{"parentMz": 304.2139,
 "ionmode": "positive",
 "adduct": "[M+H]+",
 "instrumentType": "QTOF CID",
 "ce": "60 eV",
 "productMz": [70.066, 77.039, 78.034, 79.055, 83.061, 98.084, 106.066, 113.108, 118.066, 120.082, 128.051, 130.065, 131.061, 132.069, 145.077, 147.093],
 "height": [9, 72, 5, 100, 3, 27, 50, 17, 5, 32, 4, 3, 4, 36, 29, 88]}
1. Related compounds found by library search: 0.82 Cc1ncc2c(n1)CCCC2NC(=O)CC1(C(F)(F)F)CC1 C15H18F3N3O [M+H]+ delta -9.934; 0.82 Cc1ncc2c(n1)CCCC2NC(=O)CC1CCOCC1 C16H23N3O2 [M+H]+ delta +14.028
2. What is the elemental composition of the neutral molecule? C16H25N5O
3. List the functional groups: amide, tertiary amine, piperazine, pyrimidine
4. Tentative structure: n1c(C)ncc2c1CCCC2NC(=O)CN1CCN(C)CC1
5. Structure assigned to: N-(2-methyl-5,6,7,8-tetrahydroquinazolin-5-yl)-2-(4-methylpiperazin-1-yl)acetamide
